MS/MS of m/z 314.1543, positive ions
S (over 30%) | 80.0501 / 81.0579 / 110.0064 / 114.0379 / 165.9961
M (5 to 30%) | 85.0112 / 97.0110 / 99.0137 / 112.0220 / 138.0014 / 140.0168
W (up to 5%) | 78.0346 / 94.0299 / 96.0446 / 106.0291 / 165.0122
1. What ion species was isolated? [M+H]+
2. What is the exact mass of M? 313.1460
3. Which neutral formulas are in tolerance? C14H23N3O3S (+3.2 ppm), C12H25F2N3S2 (+3.9 ppm), C16H24ClNO3 (+8.2 ppm), C15H24NO4P (+8.7 ppm); 33 CHNOPSFCl formulas within 10 ppm
4. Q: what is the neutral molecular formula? C14H23N3O3S
5. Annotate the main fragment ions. 165.9961 C7H4NO2S+; 140.0168 C6H6NOS+; 114.0379 C5H8NS+; 112.0220 C5H6NS+; 110.0064 C5H4NS+; 97.0110 C5H5S+; 81.0579 C5H7N+; 80.0501 C5H6N+
6. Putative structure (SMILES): CCNC(=O)c1cc(NC(=O)NC(C)(CC)CO)c(C)s1
7. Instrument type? Bruker timsTOF Pro 2
8. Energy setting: 60 eV
9. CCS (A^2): 176.7
